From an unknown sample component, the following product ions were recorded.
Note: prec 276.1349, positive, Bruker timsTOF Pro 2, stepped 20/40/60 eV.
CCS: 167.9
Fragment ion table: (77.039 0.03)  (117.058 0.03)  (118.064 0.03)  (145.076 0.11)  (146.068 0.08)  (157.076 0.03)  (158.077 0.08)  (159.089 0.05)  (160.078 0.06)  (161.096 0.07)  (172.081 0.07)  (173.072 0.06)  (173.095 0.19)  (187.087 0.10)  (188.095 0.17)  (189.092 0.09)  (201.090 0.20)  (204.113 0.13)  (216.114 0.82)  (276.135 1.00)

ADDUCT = [M+H]+
FORMULA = C14H17N3O3
SMILES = COCC(=O)Nc1cc(-c2cccc(OC)c2)nn1C
